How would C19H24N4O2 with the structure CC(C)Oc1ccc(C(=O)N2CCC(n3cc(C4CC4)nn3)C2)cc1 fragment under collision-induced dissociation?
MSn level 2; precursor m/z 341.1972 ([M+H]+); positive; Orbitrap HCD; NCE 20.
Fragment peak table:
163.0754 100 C10H11O2+
121.0284 28 C7H5O2+
232.1336 5 C14H18NO2+
341.1974 4 C19H25N4O2+
313.1915 2
